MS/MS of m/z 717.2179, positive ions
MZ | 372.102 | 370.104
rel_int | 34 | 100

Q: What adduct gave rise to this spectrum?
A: [2M+Na]+
Q: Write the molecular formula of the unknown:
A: C16H18ClN5O2
Q: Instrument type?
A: Bruker timsTOF Pro 2
Q: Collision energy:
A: 20 eV
Q: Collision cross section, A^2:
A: 259.3
